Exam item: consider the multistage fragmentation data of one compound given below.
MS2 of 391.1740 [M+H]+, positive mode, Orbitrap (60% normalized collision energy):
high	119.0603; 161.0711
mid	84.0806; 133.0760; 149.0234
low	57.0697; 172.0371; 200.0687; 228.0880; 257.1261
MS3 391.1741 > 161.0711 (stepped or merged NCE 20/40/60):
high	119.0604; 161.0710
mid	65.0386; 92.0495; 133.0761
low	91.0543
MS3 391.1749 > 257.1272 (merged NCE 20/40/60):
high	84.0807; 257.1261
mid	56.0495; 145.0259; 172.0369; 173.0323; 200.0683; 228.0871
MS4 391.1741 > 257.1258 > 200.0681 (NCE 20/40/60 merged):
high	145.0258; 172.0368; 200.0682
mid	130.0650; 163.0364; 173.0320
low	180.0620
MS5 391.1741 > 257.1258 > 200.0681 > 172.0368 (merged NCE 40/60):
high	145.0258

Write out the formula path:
C20H22F3N4O+ -(C11H13F3N2)-> C9H9N2O+
C20H22F3N4O+ -(C7H6N2O)-> C13H16F3N2+ -(C3H7N)-> C10H9F3N+ -(C2H4)-> C8H5F3N+
{"formula": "C20H21F3N4O", "smiles": "O=c1[nH]c2ccccc2n1CCN1CCN(c2cccc(C(F)(F)F)c2)CC1", "name": "Flibanserin"}
